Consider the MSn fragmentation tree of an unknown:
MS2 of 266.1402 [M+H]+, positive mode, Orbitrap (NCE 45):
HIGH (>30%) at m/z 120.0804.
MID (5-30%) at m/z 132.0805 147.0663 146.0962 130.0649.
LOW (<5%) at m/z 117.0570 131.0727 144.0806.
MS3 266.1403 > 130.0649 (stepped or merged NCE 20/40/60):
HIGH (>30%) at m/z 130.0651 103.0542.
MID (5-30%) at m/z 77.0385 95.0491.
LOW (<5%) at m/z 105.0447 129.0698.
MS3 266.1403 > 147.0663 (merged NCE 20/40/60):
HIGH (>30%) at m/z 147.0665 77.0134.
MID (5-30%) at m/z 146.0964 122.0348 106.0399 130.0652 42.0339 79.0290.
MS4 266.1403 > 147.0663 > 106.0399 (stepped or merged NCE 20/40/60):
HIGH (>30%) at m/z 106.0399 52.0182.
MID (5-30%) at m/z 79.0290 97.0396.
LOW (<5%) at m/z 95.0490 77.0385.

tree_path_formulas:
C15H16N5+ -(C6H8N4)-> C9H8N+
C15H16N5+ -(C8H9N)-> C7H7N4+ -(C2H3N)-> C5H4N3+
Question: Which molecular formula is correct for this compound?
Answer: C15H15N5
Question: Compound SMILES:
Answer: N#Cc1cncc(N2CCCC(c3ccncc3)C2)n1
